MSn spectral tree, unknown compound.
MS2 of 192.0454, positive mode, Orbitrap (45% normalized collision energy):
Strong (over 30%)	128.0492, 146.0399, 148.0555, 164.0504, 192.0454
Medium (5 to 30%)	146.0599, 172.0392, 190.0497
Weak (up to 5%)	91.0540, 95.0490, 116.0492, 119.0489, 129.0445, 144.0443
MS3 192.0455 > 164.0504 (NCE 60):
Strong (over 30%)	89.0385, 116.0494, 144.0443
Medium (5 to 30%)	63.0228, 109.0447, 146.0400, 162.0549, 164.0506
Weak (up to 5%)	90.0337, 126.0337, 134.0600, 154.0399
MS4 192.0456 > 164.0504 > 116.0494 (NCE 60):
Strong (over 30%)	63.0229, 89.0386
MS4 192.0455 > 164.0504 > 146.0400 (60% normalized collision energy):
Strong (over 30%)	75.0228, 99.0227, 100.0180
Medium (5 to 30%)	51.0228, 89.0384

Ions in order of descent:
C10H7FNO2+ -(CO)-> C9H7FNO+ -(CHFO)-> C8H6N+
C10H7FNO2+ -(CO)-> C9H7FNO+ -(H2O)-> C9H5FN+
Q: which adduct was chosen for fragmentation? [M+H]+. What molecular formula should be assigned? C10H6FNO2. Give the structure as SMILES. O=C(O)c1cnc2c(F)cccc2c1.
